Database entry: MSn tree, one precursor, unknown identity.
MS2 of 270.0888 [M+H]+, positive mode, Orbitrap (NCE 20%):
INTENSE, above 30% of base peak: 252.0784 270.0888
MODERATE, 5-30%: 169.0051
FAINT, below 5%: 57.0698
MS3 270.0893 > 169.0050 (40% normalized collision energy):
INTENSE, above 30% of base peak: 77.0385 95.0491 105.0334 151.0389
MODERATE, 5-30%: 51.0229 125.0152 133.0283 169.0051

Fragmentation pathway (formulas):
C13H17ClNO3+ -(C5H11NO)-> C8H6ClO2+
1. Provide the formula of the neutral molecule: C13H16ClNO3
2. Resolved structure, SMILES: Clc1ccc(CNC(=O)C(C)(C)C)cc1C(=O)O
